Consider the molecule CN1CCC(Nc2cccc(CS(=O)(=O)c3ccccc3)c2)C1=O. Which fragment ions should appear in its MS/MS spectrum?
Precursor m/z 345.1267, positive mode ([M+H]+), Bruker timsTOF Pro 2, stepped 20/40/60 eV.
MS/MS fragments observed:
91.054 : 14;
96.045 : 25;
106.065 : 7;
107.073 : 5;
117.058 : 5;
118.066 : 15;
130.065 : 3;
131.073 : 3;
132.081 : 9;
133.088 : 5;
134.097 : 14;
143.074 : 7;
144.081 : 24;
146.061 : 4;
146.097 : 57;
175.124 : 20;
203.119 : 100;
220.122 : 5;
274.090 : 10;
345.127 : 23
Ion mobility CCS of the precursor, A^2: 177.5
